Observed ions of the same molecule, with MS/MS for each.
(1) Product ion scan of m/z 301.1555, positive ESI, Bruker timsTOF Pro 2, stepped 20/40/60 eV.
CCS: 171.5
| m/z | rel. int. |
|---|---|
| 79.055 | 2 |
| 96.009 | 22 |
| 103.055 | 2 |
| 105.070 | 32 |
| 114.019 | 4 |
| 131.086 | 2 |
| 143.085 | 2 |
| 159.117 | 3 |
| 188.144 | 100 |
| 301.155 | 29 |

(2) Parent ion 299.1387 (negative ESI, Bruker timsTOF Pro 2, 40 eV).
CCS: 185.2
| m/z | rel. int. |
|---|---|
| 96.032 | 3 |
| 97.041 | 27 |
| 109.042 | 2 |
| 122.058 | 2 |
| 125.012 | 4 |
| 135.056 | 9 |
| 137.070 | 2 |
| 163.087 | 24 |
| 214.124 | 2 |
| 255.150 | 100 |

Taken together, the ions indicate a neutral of 300.1482 from 301.1555 as [M+H]+; 300.1460 from 299.1387 as [M-H]-.
Q: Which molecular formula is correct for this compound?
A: C17H20N2O3
Q: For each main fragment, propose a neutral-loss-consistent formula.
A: from the [M+H]+ precursor, 188.144 C13H18N+, 114.019 C4H4NO3+, 105.070 C8H9+, 96.009 C4H2NO2+
Q: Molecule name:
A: 2-{[2-(4-methylphenyl)piperidin-1-yl]methyl}-1,3-oxazole-4-carboxylic acid
Q: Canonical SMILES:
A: C1CCCC(c2ccc(C)cc2)N1Cc1nc(C(=O)O)co1
